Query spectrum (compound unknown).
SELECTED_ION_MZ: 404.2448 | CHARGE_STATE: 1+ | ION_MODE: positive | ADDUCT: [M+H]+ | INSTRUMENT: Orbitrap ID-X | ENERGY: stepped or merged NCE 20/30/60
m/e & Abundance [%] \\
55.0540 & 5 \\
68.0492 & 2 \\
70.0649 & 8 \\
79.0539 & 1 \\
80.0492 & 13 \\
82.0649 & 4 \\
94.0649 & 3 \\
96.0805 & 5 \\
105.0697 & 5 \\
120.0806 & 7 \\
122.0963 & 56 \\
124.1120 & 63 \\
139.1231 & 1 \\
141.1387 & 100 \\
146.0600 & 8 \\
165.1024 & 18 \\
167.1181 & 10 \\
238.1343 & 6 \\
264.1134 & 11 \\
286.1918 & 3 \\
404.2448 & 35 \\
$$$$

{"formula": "C24H29N5O", "groups": "tertiary amine; urea; benzene ring; piperidine; pyrrolidine; imidazole", "smiles": "O=C(NCc1cccc(Cn2cnc3ccccc32)c1)NC1CCN2CCCC2C1"}
